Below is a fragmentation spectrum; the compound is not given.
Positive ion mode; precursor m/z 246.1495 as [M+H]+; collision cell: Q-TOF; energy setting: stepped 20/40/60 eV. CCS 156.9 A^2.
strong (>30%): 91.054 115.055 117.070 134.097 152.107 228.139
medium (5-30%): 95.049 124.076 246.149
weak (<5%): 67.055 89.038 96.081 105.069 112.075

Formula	C15H19NO2
Smiles	O=C(NCC(CO)c1ccccc1)C1CC=CC1
